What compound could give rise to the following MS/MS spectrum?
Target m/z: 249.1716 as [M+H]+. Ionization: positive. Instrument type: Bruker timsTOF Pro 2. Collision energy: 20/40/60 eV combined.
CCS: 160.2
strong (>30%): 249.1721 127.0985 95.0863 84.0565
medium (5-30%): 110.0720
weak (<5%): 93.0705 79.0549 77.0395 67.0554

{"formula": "C13H20N4O", "smiles": "CC(NC(=O)C1CC=CCC1C)c1nncn1C"}
